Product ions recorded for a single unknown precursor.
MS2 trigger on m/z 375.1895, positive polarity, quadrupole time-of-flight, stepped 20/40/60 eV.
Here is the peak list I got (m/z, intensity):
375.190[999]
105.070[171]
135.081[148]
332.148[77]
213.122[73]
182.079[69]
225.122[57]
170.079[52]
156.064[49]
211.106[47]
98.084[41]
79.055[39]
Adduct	[M+H]+
Formula	C18H25F3N2O3
Smiles	Cc1cc(C)cc(OCC(=O)N2CCN(CC(C)(O)C(F)(F)F)CC2)c1
